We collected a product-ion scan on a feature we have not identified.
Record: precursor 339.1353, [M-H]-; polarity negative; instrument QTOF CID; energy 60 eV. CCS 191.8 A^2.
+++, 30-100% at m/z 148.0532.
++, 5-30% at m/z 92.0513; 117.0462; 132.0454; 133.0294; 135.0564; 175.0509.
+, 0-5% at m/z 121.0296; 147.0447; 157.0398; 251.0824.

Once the [M-H]- adduct is accounted for, M = 339.1353 + 1.0073 = 340.1426 Da.
Candidates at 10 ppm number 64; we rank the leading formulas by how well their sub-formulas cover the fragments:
C19H20N2O4 +0.8 ppm, 100%
C12H20N8O2S -1.2 ppm, 100%
C14H21ClN6O2 +3.3 ppm, 100%
C13H21N6O3P +3.8 ppm, 100%
Equal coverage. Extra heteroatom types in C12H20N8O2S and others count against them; C19H20N2O4 stands (+0.8 ppm, RDBE 11).
Interpreting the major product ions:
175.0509 C9H7N2O2-, loss of C10H12O2
148.0532 C9H8O2-, loss of C10H11N2O2
133.0294 C8H5O2-, loss of C11H14N2O2
132.0454 C8H6NO-, loss of C11H13NO3
92.0513 C6H6N-, loss of C13H13NO4
Structural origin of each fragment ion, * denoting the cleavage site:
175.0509 *CC(=O)Nc1ccc(C(N)=O)cc1
148.0532 *Oc1ccc(O*)c(CC=C)c1
132.0454 *CC(=O)Nc1ccc(*)cc1
92.0513 *Nc1ccc(*)cc1
Identity: 4-{2-[4-methoxy-2-(prop-2-en-1-yl)phenoxy]acetamido}benzamide, C19H20N2O4, structure COc1ccc(OCC(=O)Nc2ccc(C(N)=O)cc2)c(CC=C)c1.
Similar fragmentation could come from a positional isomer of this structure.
